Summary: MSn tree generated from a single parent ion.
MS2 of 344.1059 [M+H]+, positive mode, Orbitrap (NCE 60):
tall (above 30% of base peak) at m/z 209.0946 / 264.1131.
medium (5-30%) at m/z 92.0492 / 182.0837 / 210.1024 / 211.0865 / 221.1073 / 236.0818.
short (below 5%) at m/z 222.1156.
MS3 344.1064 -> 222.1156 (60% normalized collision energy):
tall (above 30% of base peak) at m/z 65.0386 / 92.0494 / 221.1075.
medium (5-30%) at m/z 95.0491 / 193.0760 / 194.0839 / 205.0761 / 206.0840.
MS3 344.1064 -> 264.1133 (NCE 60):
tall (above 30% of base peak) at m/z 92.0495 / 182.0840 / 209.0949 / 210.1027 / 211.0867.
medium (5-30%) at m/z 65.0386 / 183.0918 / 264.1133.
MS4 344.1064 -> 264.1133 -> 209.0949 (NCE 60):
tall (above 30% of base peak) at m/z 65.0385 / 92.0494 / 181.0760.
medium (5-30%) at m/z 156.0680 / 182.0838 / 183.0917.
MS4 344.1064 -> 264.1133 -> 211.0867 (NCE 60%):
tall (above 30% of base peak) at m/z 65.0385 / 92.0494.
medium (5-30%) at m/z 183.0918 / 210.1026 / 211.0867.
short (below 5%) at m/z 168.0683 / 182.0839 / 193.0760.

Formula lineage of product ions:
C17H18N3O3S+ -(CH4O2S)-> C16H14N3O+ -(C3H3N)-> C13H11N2O+
{"formula": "C17H17N3O3S", "smiles": "CS(=O)(=O)CCC(=O)Nc1ccc(-n2cnc3ccccc32)cc1"}
